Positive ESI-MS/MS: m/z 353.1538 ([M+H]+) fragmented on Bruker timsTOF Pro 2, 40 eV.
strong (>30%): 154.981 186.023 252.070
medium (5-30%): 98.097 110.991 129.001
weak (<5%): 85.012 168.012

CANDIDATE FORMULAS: C10H21F5N6S (-0.9 ppm), C17H24N2O4S (+2.4 ppm), C12H22ClF5N4 (+3.4 ppm), C18H17FN6O (+4.9 ppm), C13H26FN4O2PS (-9.3 ppm); 70 CHNOPSFCl formulas within 10 ppm
FORMULA: C17H24N2O4S
GROUPS: carboxylic acid, amide, methoxy, tertiary amine, pyrrolidine, thiophene
NAME: rac-5-{[(1R,2S)-2-(3-methoxypyrrolidin-1-yl)cyclopentyl](methyl)carbamoyl}thiophene-2-carboxylic acid
SMILES: COC1CCN(C2CCCC2N(C)C(=O)c2ccc(C(=O)O)s2)C1
